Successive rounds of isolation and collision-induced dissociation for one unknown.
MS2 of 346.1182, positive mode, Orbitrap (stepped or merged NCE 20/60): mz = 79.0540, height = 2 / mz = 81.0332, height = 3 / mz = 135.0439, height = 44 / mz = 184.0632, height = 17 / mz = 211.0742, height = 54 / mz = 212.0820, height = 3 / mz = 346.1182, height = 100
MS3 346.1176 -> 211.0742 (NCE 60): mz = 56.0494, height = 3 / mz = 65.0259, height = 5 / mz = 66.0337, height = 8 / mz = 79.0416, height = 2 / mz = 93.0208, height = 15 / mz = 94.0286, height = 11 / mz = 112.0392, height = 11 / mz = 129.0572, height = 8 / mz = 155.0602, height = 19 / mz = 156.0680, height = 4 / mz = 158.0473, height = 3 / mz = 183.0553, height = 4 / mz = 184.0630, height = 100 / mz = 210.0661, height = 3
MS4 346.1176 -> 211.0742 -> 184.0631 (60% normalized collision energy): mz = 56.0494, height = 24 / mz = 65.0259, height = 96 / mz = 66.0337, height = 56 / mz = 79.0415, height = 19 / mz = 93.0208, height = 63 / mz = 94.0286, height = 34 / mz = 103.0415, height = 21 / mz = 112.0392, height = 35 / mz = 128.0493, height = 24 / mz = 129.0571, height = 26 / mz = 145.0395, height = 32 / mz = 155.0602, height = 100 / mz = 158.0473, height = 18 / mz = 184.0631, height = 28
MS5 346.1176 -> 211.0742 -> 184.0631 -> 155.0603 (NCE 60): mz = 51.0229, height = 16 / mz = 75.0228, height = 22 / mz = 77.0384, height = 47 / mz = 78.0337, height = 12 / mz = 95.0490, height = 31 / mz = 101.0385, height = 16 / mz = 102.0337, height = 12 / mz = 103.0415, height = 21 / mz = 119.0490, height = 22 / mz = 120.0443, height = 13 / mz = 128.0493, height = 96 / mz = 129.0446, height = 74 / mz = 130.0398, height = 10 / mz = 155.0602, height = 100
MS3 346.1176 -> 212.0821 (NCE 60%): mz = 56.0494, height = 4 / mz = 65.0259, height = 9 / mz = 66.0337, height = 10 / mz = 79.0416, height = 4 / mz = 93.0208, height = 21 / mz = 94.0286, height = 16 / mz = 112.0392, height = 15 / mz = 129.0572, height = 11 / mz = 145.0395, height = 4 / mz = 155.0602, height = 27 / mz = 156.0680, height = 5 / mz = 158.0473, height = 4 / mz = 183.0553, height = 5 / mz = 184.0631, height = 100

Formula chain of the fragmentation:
C20H16N3O3+ -(C6H5N3O)-> C14H11O2+
C20H16N3O3+ -(C8H6O2)-> C12H10N3O+
1. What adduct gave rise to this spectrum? [M+H]+
2. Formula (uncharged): C20H15N3O3
3. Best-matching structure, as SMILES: c1cnc2nc(-c3ccc(NCc4ccc5c(c4)OCO5)cc3)oc2c1
